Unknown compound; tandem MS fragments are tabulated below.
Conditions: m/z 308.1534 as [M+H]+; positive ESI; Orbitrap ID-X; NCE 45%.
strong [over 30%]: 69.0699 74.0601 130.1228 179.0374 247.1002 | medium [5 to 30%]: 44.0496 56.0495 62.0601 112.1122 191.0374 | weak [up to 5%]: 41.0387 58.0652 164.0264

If [M+H]+ is correct, the neutral compound is 308.1534 - 1.0073 = 307.1461 Da.
Taking C16H22ClN3O from the 11 candidates at 5 ppm (+3.2 ppm error, RDBE 7).
Peak-by-peak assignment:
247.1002 C14H16ClN2+, loss of C2H7NO
191.0374 C10H8ClN2+, loss of C6H15NO
179.0374 C9H8ClN2+, loss of C7H15NO
130.1228 C7H16NO+, loss of C9H7ClN2
112.1122 C7H14N+, loss of C9H9ClN2O
74.0601 C3H8NO+, loss of C13H15ClN2
69.0699 C5H9+, loss of C11H14ClN3O
56.0495 C3H6N+, loss of C13H17ClN2O
44.0496 C2H6N+, loss of C14H17ClN2O
Which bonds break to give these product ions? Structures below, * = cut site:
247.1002 *CCCC(C)Nc1ccnc2cc(Cl)ccc12
191.0374 *C(*)Nc1ccnc2cc(Cl)ccc12
179.0374 *Nc1ccnc2cc(Cl)ccc12
130.1228 *C(C)CCCNCCO
Answer: Cletoquine; C16H22ClN3O; c12ccc(Cl)cc1nccc2NC(C)CCCNCCO
